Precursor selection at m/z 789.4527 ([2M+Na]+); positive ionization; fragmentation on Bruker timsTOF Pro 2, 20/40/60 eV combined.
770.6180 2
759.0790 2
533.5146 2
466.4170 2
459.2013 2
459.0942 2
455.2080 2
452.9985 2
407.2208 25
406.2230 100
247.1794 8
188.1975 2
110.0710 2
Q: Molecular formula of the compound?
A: C21H29N5O2
Q: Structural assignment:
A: COc1ccccc1CC1CCN(C(=O)c2cn(C3CCNCC3)nn2)CC1
